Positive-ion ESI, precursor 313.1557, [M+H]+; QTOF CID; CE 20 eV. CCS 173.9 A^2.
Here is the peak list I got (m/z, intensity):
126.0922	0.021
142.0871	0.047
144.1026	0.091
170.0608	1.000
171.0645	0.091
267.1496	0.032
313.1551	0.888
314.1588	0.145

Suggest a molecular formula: C18H20N2O3. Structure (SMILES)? CC1CN(C(=O)c2c[nH]cc2-c2ccccc2)CC1(C)C(=O)O. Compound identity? (3S,4S)-3,4-dimethyl-1-(4-phenyl-1H-pyrrole-3-carbonyl)pyrrolidine-3-carboxylic acid.
